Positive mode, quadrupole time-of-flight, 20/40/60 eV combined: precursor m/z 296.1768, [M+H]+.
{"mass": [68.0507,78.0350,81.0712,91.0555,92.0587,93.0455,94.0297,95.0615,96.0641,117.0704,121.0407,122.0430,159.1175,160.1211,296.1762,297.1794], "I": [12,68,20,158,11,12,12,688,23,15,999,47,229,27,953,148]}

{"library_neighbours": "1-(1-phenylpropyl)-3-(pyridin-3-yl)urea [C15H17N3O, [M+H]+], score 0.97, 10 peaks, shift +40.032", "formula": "C18H21N3O", "fragments": "159.1175 C12H15+; 121.0407 C6H5N2O+; 95.0615 C5H7N2+; 91.0555 C7H7+; 78.0350 C5H4N+", "smiles": "c1(NC(=O)NC(c2ccccc2)C2CCCC2)cccnc1"}
